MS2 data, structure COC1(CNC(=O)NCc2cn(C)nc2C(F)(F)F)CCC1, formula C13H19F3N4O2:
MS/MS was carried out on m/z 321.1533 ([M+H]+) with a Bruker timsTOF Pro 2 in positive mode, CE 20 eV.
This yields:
low abundance (0-5%):
139.087 [C7H11N2O+]
less abundant (5-30%):
116.108 [C6H14NO+] / 163.049 [C6H6F3N2+] / 269.121 [C12H15F2N4O+] / 321.154 [C13H20F3N4O2+]
abundant (30-100%):
84.082 [C5H10N+] / 289.128 [C12H16F3N4O+]
